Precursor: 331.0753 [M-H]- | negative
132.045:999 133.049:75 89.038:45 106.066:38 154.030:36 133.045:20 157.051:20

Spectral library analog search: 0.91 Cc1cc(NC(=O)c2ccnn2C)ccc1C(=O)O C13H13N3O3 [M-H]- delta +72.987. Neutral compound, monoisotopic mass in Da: 332.0831. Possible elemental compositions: C12H20F3O3PS (+0.9 ppm), C16H16N2O4S (-1.5 ppm), C8H18ClFN6O3S (-2.4 ppm), C11H16F4N2O3S (+2.4 ppm), C10H21ClN2O6S (+5.1 ppm); 90 CHNOPSFCl formulas within 10 ppm. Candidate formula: C16H16N2O4S. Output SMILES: Cc1cc(NC(=O)c2cnc(C3CCCO3)s2)ccc1C(=O)O. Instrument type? Bruker timsTOF Pro 2. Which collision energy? 60 eV. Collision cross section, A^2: 194.5.
